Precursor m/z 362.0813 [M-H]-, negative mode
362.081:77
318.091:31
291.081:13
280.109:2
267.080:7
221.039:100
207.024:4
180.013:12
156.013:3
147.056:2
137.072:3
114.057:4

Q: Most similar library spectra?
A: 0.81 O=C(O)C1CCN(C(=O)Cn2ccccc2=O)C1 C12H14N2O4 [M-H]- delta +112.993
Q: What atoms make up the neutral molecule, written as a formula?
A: C16H17N3O5S
Q: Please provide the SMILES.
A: CS(=O)(=O)c1ccccc1-n1cc(C(=O)N2CCCC2C(=O)O)cn1
Q: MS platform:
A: Bruker timsTOF Pro 2
Q: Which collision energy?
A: 20 eV
Q: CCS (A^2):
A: 187.8
